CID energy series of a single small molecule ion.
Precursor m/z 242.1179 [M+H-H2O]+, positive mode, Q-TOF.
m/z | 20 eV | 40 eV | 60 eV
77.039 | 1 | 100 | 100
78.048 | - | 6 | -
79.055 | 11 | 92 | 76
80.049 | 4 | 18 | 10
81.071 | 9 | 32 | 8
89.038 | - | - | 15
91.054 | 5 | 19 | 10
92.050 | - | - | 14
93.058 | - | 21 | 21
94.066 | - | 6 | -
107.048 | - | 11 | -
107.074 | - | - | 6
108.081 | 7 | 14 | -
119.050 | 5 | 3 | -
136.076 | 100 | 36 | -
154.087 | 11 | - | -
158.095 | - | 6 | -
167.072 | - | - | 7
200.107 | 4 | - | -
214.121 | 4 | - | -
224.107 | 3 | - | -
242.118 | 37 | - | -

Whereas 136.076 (C8H10NO+) is the most intense fragment under gentle conditions, 77.039 (C6H5+) prevails under harsh ones.
fragments: 154.087 C8H12NO2+, 136.076 C8H10NO+, 108.081 C7H10N+, 107.048 C7H7O+, 93.058 C6H7N+, 92.050 C6H6N+, 91.054 C7H7+, 89.038 C7H5+
formula: C15H17NO3
smiles: c12c(COc3ccc(CO)cc3)noc1CCCC2
name: {4-[(4,5,6,7-tetrahydro-1,2-benzoxazol-3-yl)methoxy]phenyl}methanol
